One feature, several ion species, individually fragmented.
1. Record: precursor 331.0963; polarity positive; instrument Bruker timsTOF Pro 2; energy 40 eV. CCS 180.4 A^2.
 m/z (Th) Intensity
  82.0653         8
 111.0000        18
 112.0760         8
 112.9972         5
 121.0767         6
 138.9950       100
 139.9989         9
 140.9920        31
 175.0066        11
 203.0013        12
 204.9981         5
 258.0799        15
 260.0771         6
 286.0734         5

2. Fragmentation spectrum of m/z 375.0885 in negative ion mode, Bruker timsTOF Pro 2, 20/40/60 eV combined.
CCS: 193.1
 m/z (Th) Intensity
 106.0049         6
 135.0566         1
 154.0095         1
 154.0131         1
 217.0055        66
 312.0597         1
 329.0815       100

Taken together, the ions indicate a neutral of 330.0890 from 331.0963 as [M+H]+; 330.0903 from 375.0885 as [M+HCOO]-.
Formula	C16H15ClN4O2
Fragments	from the [M+HCOO]- precursor, 329.0815 C16H14ClN4O2-, 106.0049 C4N3O-
Smiles	N#Cc1nc(-c2ccc(Cl)cc2)oc1N1CCC(C(N)=O)CC1
